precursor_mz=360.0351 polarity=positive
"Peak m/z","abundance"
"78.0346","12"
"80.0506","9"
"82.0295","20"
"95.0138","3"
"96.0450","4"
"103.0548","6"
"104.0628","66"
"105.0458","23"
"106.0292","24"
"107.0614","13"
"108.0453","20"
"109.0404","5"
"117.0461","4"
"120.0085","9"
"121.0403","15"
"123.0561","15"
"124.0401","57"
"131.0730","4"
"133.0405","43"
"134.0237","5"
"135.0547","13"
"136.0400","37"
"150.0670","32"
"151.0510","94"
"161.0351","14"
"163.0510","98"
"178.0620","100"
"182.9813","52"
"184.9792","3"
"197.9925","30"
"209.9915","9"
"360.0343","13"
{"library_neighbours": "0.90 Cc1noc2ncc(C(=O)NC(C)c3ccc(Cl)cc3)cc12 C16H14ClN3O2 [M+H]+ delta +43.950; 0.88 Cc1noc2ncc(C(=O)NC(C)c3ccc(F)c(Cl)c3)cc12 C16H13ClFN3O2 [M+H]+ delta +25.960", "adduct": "[M+H]+", "formula": "C16H14BrN3O2", "fragments": "197.9925 C8H9BrN+, 182.9813 C8H8Br+, 178.0620 C8H8N3O2+, 163.0510 C8H7N2O2+, 150.0670 C7H8N3O+, 133.0405 C7H5N2O+, 105.0458 C6H5N2+, 104.0628 C8H8+", "smiles": "Cc1noc2ncc(C(=O)NC(C)c3cccc(Br)c3)cc12", "instrument": "Bruker timsTOF Pro 2", "collision_energy": "40 eV", "ccs": "183.1"}
